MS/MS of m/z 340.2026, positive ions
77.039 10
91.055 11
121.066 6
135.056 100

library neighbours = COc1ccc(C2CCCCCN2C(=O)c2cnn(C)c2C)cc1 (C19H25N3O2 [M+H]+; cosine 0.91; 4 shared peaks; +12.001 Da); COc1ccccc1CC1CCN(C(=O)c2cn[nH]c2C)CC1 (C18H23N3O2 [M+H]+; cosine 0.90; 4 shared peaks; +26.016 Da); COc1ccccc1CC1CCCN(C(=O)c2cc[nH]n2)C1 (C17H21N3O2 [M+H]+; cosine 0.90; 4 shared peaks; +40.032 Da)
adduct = [M+H]+
candidate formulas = C12H27ClFN7O (+1.1 ppm), C17H26FN3O3 (-1.5 ppm), C20H25N3O2 (+1.9 ppm), C10H26FN9OS (-3.5 ppm); 29 CHNOPSFCl formulas within 10 ppm
formula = C20H25N3O2
name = 1-{1H,4H,5H,6H-cyclopenta[c]pyrazole-3-carbonyl}-3-[(2-methoxyphenyl)methyl]piperidine
smiles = COc1ccccc1CC1CCCN(C(=O)c2n[nH]c3c2CCC3)C1
instrument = Bruker timsTOF Pro 2
collision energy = 60 eV
ccs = 176.2
